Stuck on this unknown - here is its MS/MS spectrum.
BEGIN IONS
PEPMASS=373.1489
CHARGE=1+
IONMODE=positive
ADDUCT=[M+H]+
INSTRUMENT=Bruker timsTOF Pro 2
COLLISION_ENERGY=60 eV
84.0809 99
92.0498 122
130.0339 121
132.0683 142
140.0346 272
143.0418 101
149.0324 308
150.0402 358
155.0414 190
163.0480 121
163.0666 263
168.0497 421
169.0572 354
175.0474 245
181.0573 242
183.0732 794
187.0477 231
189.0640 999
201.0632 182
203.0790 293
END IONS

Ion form [M+H]+; neutral M computed as 373.1489 - 1.0073 = 372.1416.
Formula: C16H19F3N4O3, +1.9 ppm, RDBE 8 (one of 99 candidates at 10 ppm).
Going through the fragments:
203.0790 C9H10F3N2+, loss of C7H10N2O3
189.0640 C8H8F3N2+, loss of C8H12N2O3
183.0732 C9H9F2N2+, loss of C7H11FN2O3
169.0572 C8H7F2N2+, loss of C8H13FN2O3
168.0497 C8H6F2N2+, loss of C8H14FN2O3
150.0402 C5H5F3N2+, loss of C11H15N2O3
149.0324 C5H4F3N2+, loss of C11H16N2O3
Here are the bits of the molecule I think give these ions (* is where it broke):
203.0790 *CC1CCc2nc(C(F)(F)F)cn2C1
189.0640 *C1CCc2nc(C(F)(F)F)cn2C1
Assigned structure COCc1cc(C(=O)N(C)CC2CCc3nc(C(F)(F)F)cn3C2)no1; molecular formula C16H19F3N4O3.
